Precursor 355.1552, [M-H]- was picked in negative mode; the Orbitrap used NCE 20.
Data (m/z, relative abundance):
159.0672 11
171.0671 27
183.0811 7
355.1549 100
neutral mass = 356.1637
precursor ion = C22H19N4O-
fragments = 183.0811 C13H11O-, 171.0671 C9H7N4-, 159.0672 C8H7N4-
formula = C22H20N4O
rdbe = 15
class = Diphenylethers
groups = aniline nitrogen; benzene ring; pyrimidine
smiles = Nc1ccc2ncnc(NCCc3ccc(Oc4ccccc4)cc3)c2c1
